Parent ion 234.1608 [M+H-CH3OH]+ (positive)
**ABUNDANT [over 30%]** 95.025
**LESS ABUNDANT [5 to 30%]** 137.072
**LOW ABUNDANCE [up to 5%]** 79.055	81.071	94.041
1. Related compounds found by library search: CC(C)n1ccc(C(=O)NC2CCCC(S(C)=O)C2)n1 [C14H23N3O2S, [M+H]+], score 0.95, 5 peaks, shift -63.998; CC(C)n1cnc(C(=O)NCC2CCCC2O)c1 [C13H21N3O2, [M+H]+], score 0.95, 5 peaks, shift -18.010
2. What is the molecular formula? C14H23N3O2
3. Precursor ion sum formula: C13H20N3O+
4. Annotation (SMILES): COC1(C(C)NC(=O)c2ccn(C(C)C)n2)CCC1
5. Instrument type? Bruker timsTOF Pro 2
6. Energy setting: 40 eV
7. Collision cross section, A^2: 155.9
